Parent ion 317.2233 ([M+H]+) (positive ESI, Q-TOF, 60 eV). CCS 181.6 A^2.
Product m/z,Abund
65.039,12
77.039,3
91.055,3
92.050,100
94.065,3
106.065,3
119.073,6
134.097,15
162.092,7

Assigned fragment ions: 134.097 C9H12N+, 92.050 C6H6N+, 65.039 C5H5+. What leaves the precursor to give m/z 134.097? C10H17NO2. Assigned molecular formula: C19H28N2O2. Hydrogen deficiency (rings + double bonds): 7. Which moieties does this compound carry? amide; alcohol; aniline nitrogen; benzene ring; piperidine. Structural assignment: CC(C)Nc1cccc(C(=O)N2CCC3(O)CCCCC3C2)c1.
